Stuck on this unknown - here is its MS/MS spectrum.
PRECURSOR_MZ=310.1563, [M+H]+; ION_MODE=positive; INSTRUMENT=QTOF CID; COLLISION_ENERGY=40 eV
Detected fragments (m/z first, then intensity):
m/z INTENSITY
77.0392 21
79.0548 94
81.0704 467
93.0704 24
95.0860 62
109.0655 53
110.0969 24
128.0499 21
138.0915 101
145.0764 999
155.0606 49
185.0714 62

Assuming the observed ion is [M+H]+, M is 310.1563 - 1.0073 = 309.1490 Da.
Accurate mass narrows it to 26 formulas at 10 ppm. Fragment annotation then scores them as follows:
C15H20FN3O3 +0.5 ppm, 94%
C8H20FN9OS -1.7 ppm, 100%
C18H19N3O2 +4.2 ppm, 100%
C8H17F2N9O2 +5.5 ppm, 100%
C11H16FN9O +9.2 ppm, 100%
Tie-break: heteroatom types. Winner C18H19N3O2 (+4.2 ppm, RDBE 11); runner-up C8H17F2N9O2 needs more element kinds.
Observed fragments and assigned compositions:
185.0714 C11H9N2O+, loss of C7H11NO
145.0764 C9H9N2+, loss of C9H11NO2
138.0915 C8H12NO+, loss of C10H8N2O
81.0704 C6H9+, loss of C12H11N3O2
79.0548 C6H7+, loss of C12H13N3O2
Substructure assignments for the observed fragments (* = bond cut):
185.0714 *CC(=O)Nc1cccc2cccnc12
145.0764 *Nc1cccc2cccnc12
138.0915 *CNC(=O)C1CC=CCC1
81.0704 *C1CC=CCC1
With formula C18H19N3O2, the structure that explains the spectrum is O=C(CNC(=O)C1CC=CCC1)Nc1cccc2cccnc12.
